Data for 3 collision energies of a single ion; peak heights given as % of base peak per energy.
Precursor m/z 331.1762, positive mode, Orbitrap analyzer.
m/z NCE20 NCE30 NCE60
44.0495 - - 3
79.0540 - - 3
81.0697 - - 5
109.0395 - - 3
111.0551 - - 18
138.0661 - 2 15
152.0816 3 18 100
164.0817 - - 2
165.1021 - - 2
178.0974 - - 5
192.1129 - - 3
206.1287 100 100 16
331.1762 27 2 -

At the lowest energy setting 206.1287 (C11H16N3O+) is the base peak; at the highest, 152.0816 (C7H10N3O+) is.
Adduct:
[M+H]+
Fragment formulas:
206.1287 C11H16N3O+; 152.0816 C7H10N3O+; 138.0661 C6H8N3O+; 111.0551 C5H7N2O+
Formula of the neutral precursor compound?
C17H22N4O3
Structure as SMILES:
COc1cc(N2CCCC(COc3cccc(OC)n3)C2)ncn1
